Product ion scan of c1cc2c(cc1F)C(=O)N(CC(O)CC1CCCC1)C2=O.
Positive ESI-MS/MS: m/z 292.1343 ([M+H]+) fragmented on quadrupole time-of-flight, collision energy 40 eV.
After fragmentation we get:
**Intense (> 30 %)** 178.0305
**Moderate (5–30 %)** 81.0689 [C6H9+] 107.0856 [C8H11+] 109.0999 [C8H13+] 148.0154 148.0186 151.0198 151.0429 [C8H6FNO+] 156.0631 [C7H10NO3+] 166.0309 179.0293
